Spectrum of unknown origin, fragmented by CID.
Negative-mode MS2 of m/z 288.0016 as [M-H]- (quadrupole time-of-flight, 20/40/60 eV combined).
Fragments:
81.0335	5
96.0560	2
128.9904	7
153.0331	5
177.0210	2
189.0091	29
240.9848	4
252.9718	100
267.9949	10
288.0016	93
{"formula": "C10H9ClFN3O2S", "smiles": "Cn1ccc(NS(=O)(=O)c2cccc(Cl)c2F)n1"}
